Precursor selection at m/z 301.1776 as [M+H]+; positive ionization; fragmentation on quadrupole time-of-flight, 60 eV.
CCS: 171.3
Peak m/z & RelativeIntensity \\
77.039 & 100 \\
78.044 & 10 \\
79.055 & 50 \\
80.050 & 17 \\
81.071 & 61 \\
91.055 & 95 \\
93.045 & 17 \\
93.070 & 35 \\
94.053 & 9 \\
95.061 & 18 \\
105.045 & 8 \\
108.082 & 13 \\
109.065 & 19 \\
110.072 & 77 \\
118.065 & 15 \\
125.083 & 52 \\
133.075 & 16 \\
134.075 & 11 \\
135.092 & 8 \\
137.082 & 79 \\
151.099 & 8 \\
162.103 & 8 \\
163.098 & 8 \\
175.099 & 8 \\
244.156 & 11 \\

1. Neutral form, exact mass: 300.1699
2. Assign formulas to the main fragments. 137.082 C6H9N4+, 125.083 C5H9N4+, 110.072 C5H8N3+, 91.055 C7H7+, 81.071 C6H9+
3. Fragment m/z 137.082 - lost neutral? C9H12N2O
4. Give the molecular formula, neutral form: C15H20N6O
5. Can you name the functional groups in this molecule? aniline nitrogen, pyrrolidine
6. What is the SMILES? Cc1nnc(C23CCCC2CN(c2nnc(C)c(C)n2)C3)o1
